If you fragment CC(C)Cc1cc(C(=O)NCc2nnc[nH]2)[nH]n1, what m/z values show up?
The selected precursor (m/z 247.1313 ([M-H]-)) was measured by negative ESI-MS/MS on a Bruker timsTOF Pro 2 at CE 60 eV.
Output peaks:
LARGE (above 30% of base peak): 68.025, 80.038, 81.034, 81.046, 97.052, 105.033
MEDIUM (5-30%): 90.033, 107.061, 123.090, 148.087
SMALL (below 5%): 124.089, 148.092
Ion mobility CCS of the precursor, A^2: 161.9
